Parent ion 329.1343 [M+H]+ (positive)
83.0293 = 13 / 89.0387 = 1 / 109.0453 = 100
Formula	C15H21FN2O3S
Fragments	109.0453 C7H6F+
Rdbe	6
Name	1-cyclobutyl-1-[(2-fluorophenyl)methyl]-3-(2-methanesulfonylethyl)urea
Smiles	CS(=O)(=O)CCNC(=O)N(Cc1ccccc1F)C1CCC1
Instrument	Bruker timsTOF Pro 2
Collision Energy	60 eV
Ccs	170.3
